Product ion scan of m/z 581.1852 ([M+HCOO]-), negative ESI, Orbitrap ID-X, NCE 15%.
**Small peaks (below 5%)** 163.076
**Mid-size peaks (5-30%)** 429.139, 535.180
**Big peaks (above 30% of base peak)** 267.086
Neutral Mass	536.1894
Candidate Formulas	C15H33F5N6O5S2 (-0.8 ppm), C15H25F5N10O6 (-1.6 ppm), C21H32F4O11 (-2.0 ppm), C23H27ClF6N6 (-3.7 ppm), C26H32O12 (-4.4 ppm); 252 CHNOPSFCl formulas within 5 ppm
Formula	C26H32O12
Fragments	535.180 C26H31O12-, 429.139 C19H25O11-, 267.086 C13H15O6-
Rdbe	11
Class	Organooxygen compounds / Carbohydrates and carbohydrate conjugates
Smiles	c1cc(OC2OC(CO)C(O)C(O)C2O)ccc1COC(=O)C(O)(Cc1ccc(O)cc1)C(C)OC(C)=O
